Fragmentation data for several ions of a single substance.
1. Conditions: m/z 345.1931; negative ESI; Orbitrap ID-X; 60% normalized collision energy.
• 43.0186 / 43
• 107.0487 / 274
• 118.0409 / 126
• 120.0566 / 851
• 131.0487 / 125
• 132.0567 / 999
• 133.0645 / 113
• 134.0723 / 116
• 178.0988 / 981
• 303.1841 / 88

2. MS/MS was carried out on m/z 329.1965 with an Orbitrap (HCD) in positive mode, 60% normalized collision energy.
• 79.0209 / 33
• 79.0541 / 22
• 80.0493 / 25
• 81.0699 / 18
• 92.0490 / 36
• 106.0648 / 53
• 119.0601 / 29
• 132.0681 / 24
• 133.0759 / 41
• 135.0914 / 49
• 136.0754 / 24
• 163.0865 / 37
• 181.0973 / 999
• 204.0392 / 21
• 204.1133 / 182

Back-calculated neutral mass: 346.2004 from 345.1931 as [M-H]-, 346.1998 from 329.1965 as [M+H-H2O]+.
FORMULA	C18H26N4O3
FRAGMENTS	from the [M-H]- precursor, 178.0988 C9H12N3O-; 132.0567 C7H6N3-; 120.0566 C6H6N3-; 118.0409 C6H4N3-; 107.0487 C5H5N3-
SMILES	CC(=O)NC1(C(=O)Nc2ccc(N3CCOCC3)cn2)CCCCC1
